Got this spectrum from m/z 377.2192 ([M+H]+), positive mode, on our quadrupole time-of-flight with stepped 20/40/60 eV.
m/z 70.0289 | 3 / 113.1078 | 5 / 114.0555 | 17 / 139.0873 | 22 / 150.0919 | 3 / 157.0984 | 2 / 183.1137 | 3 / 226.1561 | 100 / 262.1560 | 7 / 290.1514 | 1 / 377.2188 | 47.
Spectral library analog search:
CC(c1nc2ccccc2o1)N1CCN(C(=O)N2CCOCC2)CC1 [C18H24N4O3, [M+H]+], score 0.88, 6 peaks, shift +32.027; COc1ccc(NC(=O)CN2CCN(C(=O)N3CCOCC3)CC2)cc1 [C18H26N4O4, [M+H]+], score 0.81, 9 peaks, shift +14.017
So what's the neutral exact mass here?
376.2111
Candidate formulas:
C22H27F3N2 (-1.9 ppm), C19H28N4O4 (+2.3 ppm), C17H27F3N4O2 (+8.8 ppm), C19H33FO4S (+9.5 ppm); 44 CHNOPSFCl formulas within 10 ppm
Empirical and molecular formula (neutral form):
C19H28N4O4
RDBE:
8
Top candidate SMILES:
COc1ccccc1NC(=O)C(C)N1CCN(C(=O)N2CCOCC2)CC1
